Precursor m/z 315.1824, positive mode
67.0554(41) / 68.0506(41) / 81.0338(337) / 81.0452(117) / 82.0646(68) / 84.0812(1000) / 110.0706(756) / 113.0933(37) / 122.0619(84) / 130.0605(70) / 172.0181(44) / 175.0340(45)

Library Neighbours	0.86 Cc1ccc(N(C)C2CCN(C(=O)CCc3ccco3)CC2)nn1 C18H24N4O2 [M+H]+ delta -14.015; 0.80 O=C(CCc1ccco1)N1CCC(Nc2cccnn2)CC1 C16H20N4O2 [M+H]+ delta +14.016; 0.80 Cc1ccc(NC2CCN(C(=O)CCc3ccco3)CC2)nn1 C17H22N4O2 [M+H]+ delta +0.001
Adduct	[M+H]+
Neutral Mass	314.1743
Candidate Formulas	C14H23FN4O3 (-0.9 ppm), C8H24FN8O2P (+2.3 ppm), C17H22N4O2 (+2.7 ppm), C12H28FN2O4P (-6.2 ppm); 27 CHNOPSFCl formulas within 10 ppm
Formula	C17H22N4O2
Fragments	84.0812 C5H10N+; 81.0452 C4H5N2+; 81.0338 C5H5O+
Diagnostic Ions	84.0812 = tetrahydropyridinium (piperidine type)
Rdbe	9
Groups	amide, piperidine, furan
Smiles	CN(c1cccnn1)C1CCN(C(=O)CCc2ccco2)CC1
Instrument	Bruker timsTOF Pro 2
Collision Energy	40 eV
Ccs	169.2
